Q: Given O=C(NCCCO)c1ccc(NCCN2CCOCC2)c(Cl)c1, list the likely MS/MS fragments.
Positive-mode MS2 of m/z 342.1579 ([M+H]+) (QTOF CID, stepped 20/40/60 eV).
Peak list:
84.081, 56 C5H10N+;
114.092, 37 C6H12NO+;
267.090, 100 C13H16ClN2O2+;
271.118, 3;
295.053, 3
Ion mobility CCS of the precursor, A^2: 261.4
